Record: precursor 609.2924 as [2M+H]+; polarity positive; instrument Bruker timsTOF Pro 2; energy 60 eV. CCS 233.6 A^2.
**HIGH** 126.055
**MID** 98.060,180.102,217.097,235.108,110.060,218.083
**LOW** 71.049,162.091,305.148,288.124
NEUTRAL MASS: 304.1423
FORMULA: C16H20N2O4
FRAGMENTS: 180.102 C10H14NO2+, 126.055 C6H8NO2+, 98.060 C5H8NO+
SMILES: O=C1CC(C(=O)Nc2ccccc2OC2CCOC2)CCN1
NAME: 2-oxo-N-[2-(oxolan-3-yloxy)phenyl]piperidine-4-carboxamide
